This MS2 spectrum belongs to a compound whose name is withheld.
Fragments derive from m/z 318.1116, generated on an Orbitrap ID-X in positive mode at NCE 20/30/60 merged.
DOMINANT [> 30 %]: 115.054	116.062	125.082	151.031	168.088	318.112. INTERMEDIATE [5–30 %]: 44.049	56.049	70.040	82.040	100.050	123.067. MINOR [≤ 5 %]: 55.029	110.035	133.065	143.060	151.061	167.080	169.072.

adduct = [M+H]+
formula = C15H16ClN5O
smiles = O=C(NC1CCc2c(Cl)cccc21)N1CCn2cnnc2C1
